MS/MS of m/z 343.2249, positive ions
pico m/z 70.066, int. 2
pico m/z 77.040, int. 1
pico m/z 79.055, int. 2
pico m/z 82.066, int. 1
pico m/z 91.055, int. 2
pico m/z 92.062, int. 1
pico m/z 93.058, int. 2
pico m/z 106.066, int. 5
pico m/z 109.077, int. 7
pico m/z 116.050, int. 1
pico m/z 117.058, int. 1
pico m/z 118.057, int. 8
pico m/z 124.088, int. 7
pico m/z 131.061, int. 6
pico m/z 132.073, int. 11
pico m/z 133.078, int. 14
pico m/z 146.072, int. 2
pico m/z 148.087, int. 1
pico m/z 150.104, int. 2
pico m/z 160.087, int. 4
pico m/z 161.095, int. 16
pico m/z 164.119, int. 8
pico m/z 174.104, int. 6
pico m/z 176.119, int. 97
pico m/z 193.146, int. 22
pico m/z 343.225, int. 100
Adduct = [M+H]+
Formula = C18H26N6O
Diagnostic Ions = 70.066 = pyrrolinium (proline/pyrrolidine immonium)
Smiles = c1nn(C)c(C)c1CCC(=O)N1CCCC1c1ccc(N(C)C)nn1
Name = 3-(1,5-dimethyl-1H-pyrazol-4-yl)-1-{2-[6-(dimethylamino)pyridazin-3-yl]pyrrolidin-1-yl}propan-1-one
Instrument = Bruker timsTOF Pro 2
Collision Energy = 20/40/60 eV combined
Ccs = 175.9
